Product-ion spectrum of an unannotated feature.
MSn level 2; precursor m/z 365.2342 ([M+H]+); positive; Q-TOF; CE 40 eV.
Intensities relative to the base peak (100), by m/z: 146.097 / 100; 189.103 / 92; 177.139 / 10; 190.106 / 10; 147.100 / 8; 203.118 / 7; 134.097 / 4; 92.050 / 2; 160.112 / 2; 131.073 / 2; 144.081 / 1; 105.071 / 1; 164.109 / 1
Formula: C22H28N4O
Smiles: O=C(NCc1ccc2c(n1)CCCC2)N1CCC(Cc2cccnc2)CC1
